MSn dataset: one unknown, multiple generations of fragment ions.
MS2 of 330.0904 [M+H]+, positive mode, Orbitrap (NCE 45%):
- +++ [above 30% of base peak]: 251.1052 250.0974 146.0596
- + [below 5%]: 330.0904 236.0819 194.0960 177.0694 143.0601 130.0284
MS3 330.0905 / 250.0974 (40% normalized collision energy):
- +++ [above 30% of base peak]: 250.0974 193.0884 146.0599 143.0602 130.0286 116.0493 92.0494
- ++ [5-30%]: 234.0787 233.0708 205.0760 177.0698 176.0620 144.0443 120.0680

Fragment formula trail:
C16H16N3O3S+, minus CH4O2S gives C15H12N3O+
Formula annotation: C16H15N3O3S
In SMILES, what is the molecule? Cc1nn(-c2ccc(NS(C)(=O)=O)cc2)c(=O)c2ccccc12
